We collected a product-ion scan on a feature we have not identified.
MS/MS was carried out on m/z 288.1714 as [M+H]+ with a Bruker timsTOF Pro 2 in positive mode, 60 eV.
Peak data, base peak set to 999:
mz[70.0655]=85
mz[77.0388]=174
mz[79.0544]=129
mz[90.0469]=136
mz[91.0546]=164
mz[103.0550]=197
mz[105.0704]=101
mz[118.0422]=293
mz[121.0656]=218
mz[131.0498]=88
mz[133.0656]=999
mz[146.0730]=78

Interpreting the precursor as [M+H]+ gives M = 288.1714 - 1.0073, i.e. 287.1641 Da.
Against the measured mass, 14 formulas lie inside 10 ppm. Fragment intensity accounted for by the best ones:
C7H23FN7O2P +2.2 ppm, 80%
C16H21N3O2 +2.6 ppm, 100%
C11H22ClN7 +5.6 ppm, 90%
C9H18FN9O +8.0 ppm, 97%
With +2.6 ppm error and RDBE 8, C16H21N3O2 fits the fragments better than the alternatives.
Fragments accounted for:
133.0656 C9H9O+, loss of C7H13N3O
121.0656 C8H9O+, loss of C8H13N3O
118.0422 C6H4N3+, loss of C10H18O2
103.0550 C8H7+, loss of C8H15N3O2
77.0388 C6H5+, loss of C10H17N3O2; phenyl
Conclusion: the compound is COc1ccc(C2CCN(Cc3noc(C)n3)CC2)cc1, formula C16H21N3O2.
